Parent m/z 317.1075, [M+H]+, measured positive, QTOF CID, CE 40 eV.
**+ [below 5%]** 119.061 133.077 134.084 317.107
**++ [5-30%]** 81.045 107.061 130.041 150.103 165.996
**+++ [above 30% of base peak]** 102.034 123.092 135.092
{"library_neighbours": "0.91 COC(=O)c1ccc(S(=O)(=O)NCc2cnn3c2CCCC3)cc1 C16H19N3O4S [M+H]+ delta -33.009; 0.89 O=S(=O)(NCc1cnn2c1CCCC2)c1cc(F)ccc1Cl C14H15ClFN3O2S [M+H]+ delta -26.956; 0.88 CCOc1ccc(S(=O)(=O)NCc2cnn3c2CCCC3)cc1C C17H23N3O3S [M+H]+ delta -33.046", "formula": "C15H16N4O2S", "fragments": "165.996 C7H4NO2S+, 150.103 C8H12N3+, 135.092 C8H11N2+, 123.092 C7H11N2+, 119.061 C7H7N2+, 107.061 C6H7N2+, 102.034 C7H4N+, 81.045 C4H5N2+", "groups": "nitrile; sulfonamide; benzene ring; pyrazole", "smiles": "N#Cc1cccc(S(=O)(=O)NCc2cnn3c2CCCC3)c1"}
